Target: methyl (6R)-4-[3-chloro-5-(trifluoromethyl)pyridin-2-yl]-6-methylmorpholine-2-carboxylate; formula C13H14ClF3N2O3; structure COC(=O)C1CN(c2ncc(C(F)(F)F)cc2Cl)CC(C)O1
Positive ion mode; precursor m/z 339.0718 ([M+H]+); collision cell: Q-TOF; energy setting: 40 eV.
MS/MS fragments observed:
- s [above 30% of base peak]: 281.0307 279.0514 249.0047 221.0096 209.0096 206.9940 179.9829
- m [5-30%]: 261.0411 251.0564 249.0407 237.0408 223.0254 197.9937 197.0096
- w [below 5%]: 339.0728 237.0045 235.0258 234.0235 213.0643 181.9969
CCS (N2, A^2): 166.9
